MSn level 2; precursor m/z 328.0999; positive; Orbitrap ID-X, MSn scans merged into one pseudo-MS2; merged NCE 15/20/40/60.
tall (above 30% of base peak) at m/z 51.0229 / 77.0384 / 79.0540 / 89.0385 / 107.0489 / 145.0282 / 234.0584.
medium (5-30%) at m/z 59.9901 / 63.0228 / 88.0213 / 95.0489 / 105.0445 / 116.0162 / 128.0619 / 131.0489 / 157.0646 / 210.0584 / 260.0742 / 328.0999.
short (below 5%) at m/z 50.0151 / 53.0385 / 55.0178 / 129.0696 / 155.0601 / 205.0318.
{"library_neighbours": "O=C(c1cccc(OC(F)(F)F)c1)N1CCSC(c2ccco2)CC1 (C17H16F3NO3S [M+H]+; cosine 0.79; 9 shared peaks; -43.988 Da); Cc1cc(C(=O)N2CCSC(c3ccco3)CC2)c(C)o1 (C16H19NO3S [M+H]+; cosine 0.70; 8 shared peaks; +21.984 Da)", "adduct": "[M+H]+", "formula": "C18H17NO3S", "fragments": "234.0584 C12H12NO2S+; 145.0282 C9H5O2+; 107.0489 C7H7O+; 89.0385 C7H5+; 79.0540 C6H7+", "diagnostic_ions": "77.0384 = phenyl", "smiles": "O=C(c1cc2ccccc2o1)N1CCSC(c2ccco2)CC1"}
